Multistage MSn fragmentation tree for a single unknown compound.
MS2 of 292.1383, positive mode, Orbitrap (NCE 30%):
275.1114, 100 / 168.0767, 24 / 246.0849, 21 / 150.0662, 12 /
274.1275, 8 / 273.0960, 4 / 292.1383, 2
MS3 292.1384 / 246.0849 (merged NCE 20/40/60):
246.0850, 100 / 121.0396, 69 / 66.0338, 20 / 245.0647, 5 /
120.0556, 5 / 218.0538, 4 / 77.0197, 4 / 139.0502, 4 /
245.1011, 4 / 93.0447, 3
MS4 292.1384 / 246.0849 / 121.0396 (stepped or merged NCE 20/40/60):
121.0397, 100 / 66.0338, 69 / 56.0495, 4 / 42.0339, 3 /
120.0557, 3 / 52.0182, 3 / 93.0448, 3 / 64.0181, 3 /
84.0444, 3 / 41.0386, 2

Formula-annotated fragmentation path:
C11H17F3N5O+, minus CH6N2 gives C10H11F3N3O+, minus C4H6F3N gives C6H5N2O+
adduct: [M+H]+
formula: C11H16F3N5O
smiles: NCCC(NC(=O)c1n[nH]c2c1CNCC2)C(F)(F)F
